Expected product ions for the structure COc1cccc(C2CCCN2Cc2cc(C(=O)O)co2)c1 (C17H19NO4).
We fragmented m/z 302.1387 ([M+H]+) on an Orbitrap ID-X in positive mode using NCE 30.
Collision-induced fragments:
strong (>30%): 125.0230 [C6H5O3+]
medium (5-30%): 176.1069 [C11H14NO+] 161.0959 [C11H13O+] 159.0802 [C11H11O+]
weak (<5%): 302.1388 [C17H20NO4+]
